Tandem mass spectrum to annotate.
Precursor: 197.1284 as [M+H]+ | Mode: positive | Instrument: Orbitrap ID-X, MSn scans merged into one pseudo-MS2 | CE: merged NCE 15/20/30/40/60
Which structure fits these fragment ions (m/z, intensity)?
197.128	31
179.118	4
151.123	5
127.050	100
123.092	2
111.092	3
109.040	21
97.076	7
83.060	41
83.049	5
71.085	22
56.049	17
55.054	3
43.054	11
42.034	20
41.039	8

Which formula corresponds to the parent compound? C10H16N2O2
Propose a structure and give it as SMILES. Cc1c(C(=O)O)cnn1C(C)C(C)C
